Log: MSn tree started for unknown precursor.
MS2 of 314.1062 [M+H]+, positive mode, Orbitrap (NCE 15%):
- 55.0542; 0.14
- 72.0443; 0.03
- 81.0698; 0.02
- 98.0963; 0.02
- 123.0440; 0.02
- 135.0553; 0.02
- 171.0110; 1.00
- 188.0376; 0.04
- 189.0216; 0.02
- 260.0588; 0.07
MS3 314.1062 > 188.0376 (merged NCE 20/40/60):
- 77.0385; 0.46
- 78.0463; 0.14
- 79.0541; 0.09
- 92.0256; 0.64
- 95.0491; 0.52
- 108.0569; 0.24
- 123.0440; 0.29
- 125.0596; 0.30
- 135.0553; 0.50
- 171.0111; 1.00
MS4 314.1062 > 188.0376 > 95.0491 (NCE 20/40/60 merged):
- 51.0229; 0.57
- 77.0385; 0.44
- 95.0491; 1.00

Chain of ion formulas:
C14H20NO5S+ -(C7H10O2)-> C7H10NO3S+ -(CH3NO2S)-> C6H7O+
Question: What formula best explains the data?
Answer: C14H19NO5S
Question: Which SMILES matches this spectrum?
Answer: c1(S(=O)(=O)NC(=O)C(C)OCC2CC2)ccc(OC)cc1
